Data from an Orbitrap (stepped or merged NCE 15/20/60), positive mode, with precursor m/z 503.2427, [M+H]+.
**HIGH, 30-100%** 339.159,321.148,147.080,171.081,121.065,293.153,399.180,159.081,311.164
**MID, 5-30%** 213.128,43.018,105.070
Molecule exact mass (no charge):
502.2367
Which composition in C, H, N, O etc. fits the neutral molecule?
C28H35FO7
What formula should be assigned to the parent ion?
C28H36FO7+
Identify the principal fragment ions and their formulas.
399.180 C23H27O6+; 339.159 C21H23O4+; 321.148 C21H21O3+; 311.164 C20H23O3+; 213.128 C15H17O+; 147.080 C10H11O+; 121.065 C8H9O+; 43.018 C2H3O+
Please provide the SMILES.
C(C)(=O)OCC(=O)C12OC3(CCCC3)OC1CC1C3CCC4=CC(=O)C=CC4(C)C3(F)C(O)CC12C
What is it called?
amcinonide
